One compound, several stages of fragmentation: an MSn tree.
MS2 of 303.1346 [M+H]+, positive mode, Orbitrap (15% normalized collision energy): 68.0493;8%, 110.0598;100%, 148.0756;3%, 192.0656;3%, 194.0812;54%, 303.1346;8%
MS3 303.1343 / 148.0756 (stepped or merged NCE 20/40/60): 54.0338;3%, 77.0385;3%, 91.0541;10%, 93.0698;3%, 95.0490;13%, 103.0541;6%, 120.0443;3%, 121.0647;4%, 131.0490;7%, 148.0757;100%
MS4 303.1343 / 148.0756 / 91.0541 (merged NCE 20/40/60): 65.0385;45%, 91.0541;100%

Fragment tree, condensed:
C16H19N2O4+, minus C7H9NO3 gives C9H10NO+, minus C2H3NO gives C7H7+
Q: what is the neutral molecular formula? C16H18N2O4. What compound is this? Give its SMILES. c1(CN2CCOc3ccccc3C2C(=O)O)c(C)noc1C.
